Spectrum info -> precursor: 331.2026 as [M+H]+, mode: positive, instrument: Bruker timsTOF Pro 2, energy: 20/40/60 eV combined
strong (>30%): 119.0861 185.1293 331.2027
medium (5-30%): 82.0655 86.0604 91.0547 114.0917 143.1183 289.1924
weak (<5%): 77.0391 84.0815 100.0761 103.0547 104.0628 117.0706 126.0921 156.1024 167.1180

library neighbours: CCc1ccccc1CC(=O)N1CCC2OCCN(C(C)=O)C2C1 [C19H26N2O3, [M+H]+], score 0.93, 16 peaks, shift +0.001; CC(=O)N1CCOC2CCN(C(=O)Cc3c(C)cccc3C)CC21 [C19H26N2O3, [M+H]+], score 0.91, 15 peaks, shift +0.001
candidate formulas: C12H26N8OS (+0.9 ppm), C9H27FN8O2S (-2.6 ppm), C10H28FN6O3P (+2.6 ppm), C19H26N2O3 (+3.0 ppm), C14H27ClN6O (+5.6 ppm); 25 CHNOPSFCl formulas within 10 ppm
formula: C19H26N2O3
precursor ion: C19H27N2O3+
smiles: C1C2C(CCN1C(=O)Cc1cc(C)ccc1C)OCCN2C(C)=O
